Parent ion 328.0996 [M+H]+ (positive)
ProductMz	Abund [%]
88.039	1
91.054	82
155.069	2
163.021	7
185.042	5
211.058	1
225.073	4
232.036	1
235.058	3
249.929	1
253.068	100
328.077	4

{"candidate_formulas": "C10H18F5NO3S (-1.3 ppm), C18H17NO3S (-1.8 ppm), C18H15ClFN3 (-4.7 ppm); 33 CHNOPSFCl formulas within 5 ppm", "formula": "C18H17NO3S", "groups": "amide; benzene ring; furan; thiophene", "smiles": "O=C(COCc1ccccc1)NCc1cc(-c2ccoc2)cs1", "instrument": "Orbitrap ID-X", "collision_energy": "NCE 20"}
